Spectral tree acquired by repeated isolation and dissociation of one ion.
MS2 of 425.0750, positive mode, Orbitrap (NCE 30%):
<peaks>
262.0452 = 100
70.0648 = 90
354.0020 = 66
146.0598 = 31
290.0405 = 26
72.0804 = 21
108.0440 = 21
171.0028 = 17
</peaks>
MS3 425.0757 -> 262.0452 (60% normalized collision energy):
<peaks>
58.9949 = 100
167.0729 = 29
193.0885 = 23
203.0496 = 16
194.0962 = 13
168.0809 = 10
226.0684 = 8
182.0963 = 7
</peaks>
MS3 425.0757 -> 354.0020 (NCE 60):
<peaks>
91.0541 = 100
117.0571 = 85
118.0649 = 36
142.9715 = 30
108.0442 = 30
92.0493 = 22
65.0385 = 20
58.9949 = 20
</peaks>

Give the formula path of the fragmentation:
C19H22ClN2O3S2+ -(C5H9NO3S)-> C14H13ClNS+
C19H22ClN2O3S2+ -(C4H9N)-> C15H13ClNO3S2+
ADDUCT: [M+H]+
FORMULA: C19H21ClN2O3S2
SMILES: CC(Sc1ccc(Cl)cc1)C(=O)Nc1ccc(S(=O)(=O)N2CCCC2)cc1
